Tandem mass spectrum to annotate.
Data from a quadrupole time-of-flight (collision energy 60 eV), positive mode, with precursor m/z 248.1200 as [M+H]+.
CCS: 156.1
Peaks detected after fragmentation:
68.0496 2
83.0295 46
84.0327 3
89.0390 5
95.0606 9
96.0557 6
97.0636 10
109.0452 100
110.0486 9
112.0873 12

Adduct [M+H]+ -> M = 248.1200 - 1.0073 = 247.1127 Da
Formula: C13H14FN3O, +2.6 ppm, RDBE 8 (one of 12 candidates at 10 ppm).
How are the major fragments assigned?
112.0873 C5H10N3+, loss of C8H5FO
109.0452 C7H6F+, loss of C6H9N3O; fluorobenzyl
96.0557 C4H6N3+, loss of C9H9FO
95.0606 C5H7N2+, loss of C8H8FNO
89.0390 C7H5+, loss of C6H10FN3O
Fragment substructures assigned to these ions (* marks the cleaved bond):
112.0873 *Nc1[nH]nc(C)c1C
109.0452 *Cc1cccc(F)c1
95.0606 *c1[nH]nc(C)c1C
89.0390 *Cc1cccc(*)c1
Answer: N-(3,4-dimethyl-1H-pyrazol-5-yl)-2-(3-fluorophenyl)acetamide; C13H14FN3O; Cc1n[nH]c(NC(=O)Cc2cccc(F)c2)c1C
